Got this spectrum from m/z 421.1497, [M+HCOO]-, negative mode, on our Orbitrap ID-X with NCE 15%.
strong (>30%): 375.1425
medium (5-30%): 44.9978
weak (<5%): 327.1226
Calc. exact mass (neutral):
376.1522
What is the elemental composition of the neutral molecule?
C20H24O7
What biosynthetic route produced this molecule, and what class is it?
Shikimates and Phenylpropanoids > Lignans
Canonical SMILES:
COc1cc(C2c3cc(O)c(OC)cc3CC(O)(CO)C2CO)ccc1O
Compound:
Cycloolivil
Which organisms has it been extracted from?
Cerbera manghas, Olea capensis, Stereospermum kunthianum, Olea europaea and 9 more
